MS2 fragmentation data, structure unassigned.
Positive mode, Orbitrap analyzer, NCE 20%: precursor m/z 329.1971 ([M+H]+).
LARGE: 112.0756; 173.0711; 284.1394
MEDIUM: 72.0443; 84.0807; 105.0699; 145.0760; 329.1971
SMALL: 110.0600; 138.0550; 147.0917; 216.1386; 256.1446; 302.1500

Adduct [M+H]+ -> M = 329.1971 - 1.0073 = 328.1898 Da
Candidate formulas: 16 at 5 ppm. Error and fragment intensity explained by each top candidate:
C18H24N4O2 -0.3 ppm, 99%
C9H26FN8O2P -0.7 ppm, 89%
C10H26ClFN8O -1.2 ppm, 51%
C10H28N6O4S +1.7 ppm, 51%
The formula C18H24N4O2 best accounts for the observed fragments, at -0.3 ppm and RDBE 9.
Fragment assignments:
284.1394 C16H18N3O2+, loss of dimethylamine or ethylamine (C2H7N)
173.0711 C10H9N2O+, loss of C8H16N2O
145.0760 C9H9N2+, loss of C9H16N2O2
112.0756 C6H10NO+, loss of C12H15N3O
105.0699 C8H9+, loss of C10H16N4O2
84.0807 C5H10N+, loss of C13H15N3O2; tetrahydropyridinium (piperidine type)
72.0443 C3H6NO+, loss of C15H19N3O
Taken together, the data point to Cc1ccccc1Cc1noc(C2CCN(C(=O)N(C)C)CC2)n1 (C18H24N4O2).
